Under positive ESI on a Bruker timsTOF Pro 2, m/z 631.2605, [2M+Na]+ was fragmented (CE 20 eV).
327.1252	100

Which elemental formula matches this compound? C15H20N4OS. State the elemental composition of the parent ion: C30H40N8NaO2S2+. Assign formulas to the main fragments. 327.1252 C15H20N4NaOS+.
